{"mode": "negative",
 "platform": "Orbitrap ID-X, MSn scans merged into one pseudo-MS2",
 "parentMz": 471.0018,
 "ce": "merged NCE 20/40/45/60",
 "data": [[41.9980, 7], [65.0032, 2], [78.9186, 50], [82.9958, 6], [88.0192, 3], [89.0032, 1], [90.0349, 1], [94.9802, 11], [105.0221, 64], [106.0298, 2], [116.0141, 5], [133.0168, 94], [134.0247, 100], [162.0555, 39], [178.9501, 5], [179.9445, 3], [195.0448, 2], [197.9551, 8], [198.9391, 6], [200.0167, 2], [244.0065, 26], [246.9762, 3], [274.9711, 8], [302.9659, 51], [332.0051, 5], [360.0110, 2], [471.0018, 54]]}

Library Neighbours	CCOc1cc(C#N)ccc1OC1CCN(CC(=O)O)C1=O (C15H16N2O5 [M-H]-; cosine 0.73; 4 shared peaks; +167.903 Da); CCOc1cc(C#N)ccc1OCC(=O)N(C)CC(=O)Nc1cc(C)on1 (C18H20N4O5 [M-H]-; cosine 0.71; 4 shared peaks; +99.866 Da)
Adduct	[M-H]-
Formula	C21H17BrN2O4S
Precursor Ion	C21H16BrN2O4S-
Fragments	244.0065 C12H6NO3S-, 197.9551 C7H5BrNO-, 162.0555 C9H8NO2-, 78.9186 Br-, 41.9980 CNO-
Smiles	CCOc1cc(C=NNC(=O)c2ccc(Br)cc2)ccc1OC(=O)c1cccs1
